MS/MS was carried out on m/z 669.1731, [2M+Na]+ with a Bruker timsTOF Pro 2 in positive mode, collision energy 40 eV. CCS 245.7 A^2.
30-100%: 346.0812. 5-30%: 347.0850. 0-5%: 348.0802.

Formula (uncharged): C12H16F3N3O2S. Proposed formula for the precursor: C24H32F6N6NaO4S2+.
